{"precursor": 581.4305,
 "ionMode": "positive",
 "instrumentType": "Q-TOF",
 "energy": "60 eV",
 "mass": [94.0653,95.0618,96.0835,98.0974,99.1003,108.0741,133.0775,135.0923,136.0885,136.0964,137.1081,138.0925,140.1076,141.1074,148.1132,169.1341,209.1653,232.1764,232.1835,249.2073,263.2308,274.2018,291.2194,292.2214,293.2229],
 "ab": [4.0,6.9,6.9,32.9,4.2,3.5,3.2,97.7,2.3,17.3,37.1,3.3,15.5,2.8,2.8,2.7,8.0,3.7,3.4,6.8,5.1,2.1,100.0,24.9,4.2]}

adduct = [2M+H]+
formula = C16H26N4O
smiles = c1nn(C)cc1C1CCCN1CC1CCN(C(C)=O)CC1
name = 1-(4-{[2-(1-methyl-1H-pyrazol-4-yl)pyrrolidin-1-yl]methyl}piperidin-1-yl)ethan-1-one
